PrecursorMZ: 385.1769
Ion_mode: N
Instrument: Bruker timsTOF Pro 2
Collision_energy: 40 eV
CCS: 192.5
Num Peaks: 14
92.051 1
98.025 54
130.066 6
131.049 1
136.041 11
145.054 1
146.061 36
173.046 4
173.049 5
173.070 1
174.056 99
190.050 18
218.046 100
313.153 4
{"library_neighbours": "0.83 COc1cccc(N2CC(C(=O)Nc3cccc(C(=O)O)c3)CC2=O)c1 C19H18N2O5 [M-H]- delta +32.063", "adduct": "[M-H]-", "neutral_mass": "386.1842", "formula": "C21H26N2O5", "fragments": "218.046 C11H8NO4-; 174.056 C10H8NO2-; 98.025 C4H4NO2-", "smiles": "CC(OC(=O)c1cccc(N2C(=O)CCC2=O)c1)C(=O)NCC1CCCCC1", "name": "1-[(cyclohexylmethyl)carbamoyl]ethyl 3-(2,5-dioxopyrrolidin-1-yl)benzoate"}
